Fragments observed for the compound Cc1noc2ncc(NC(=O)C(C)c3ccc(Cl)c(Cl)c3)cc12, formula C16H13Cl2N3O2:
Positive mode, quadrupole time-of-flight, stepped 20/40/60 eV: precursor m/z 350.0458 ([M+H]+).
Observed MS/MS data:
81.0456 48
95.0610 27
101.0389 55
102.0469 91
109.0403 65
122.0720 39
137.0159 149
149.0591 80
150.0667 165
172.9925 290
176.0464 105
350.0468 999
Ion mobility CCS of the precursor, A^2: 184.9
